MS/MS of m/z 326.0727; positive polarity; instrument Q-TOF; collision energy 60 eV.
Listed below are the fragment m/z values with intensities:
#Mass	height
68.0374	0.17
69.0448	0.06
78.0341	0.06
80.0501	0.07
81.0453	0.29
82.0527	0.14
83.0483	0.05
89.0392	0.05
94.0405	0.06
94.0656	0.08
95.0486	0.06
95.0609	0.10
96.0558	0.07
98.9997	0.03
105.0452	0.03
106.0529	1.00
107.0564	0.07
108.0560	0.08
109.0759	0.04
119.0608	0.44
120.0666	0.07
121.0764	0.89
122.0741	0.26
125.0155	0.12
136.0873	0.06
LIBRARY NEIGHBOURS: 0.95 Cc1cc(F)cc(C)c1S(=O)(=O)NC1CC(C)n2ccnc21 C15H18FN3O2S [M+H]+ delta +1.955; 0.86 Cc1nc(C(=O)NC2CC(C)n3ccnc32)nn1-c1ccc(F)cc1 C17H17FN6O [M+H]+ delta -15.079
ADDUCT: [M+H]+
FORMULA: C14H16ClN3O2S
GROUPS: sulfonamide, benzene ring, imidazole, aryl chloride
SMILES: Cc1cccc(Cl)c1S(=O)(=O)NC1CC(C)n2ccnc21
